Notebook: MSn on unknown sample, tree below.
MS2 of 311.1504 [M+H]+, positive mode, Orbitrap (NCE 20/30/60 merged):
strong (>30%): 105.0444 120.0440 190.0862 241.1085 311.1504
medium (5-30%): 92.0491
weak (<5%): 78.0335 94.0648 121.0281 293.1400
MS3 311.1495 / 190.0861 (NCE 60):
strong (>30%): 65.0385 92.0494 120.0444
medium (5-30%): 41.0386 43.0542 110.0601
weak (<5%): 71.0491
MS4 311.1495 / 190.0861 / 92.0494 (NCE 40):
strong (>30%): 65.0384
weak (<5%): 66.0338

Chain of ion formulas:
C17H19N4O2+, minus C6H7N3 gives C11H12NO2+, minus C5H6O2 gives C6H6N+
Formula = C17H18N4O2
Smiles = CCCC(=O)Nc1ccc(C(=O)NN=Cc2cccnc2)cc1
